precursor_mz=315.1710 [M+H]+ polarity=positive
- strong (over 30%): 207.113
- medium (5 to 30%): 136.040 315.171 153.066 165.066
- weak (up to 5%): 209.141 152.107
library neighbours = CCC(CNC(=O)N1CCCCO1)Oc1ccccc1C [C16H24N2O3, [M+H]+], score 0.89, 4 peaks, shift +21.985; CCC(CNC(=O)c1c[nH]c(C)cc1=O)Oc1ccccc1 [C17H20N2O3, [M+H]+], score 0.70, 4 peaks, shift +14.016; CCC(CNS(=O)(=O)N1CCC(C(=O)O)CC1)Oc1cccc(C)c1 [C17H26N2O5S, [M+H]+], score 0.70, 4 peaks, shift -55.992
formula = C18H22N2O3
fragments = 207.113 C11H15N2O2+; 165.066 C8H9N2O2+; 153.066 C7H9N2O2+; 136.040 C7H6NO2+
smiles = CCC(CNC(=O)c1ccn(C)c(=O)c1)Oc1cccc(C)c1
instrument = Bruker timsTOF Pro 2
collision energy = 20 eV
ccs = 172.1
